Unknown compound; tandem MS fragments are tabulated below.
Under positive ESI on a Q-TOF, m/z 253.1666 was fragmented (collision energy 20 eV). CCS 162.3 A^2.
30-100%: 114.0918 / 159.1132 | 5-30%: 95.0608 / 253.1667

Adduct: [M+H]+
Neutral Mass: 252.1586
Precursor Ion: C12H21N4O2+
Fragments: 159.1132 C7H15N2O2+; 114.0918 C6H12NO+; 95.0608 C5H7N2+
Formula: C12H20N4O2
Name: 4-ethyl-N-[(3-methyl-1H-pyrazol-4-yl)methyl]morpholine-3-carboxamide
Smiles: CCN1CCOCC1C(=O)NCc1c[nH]nc1C
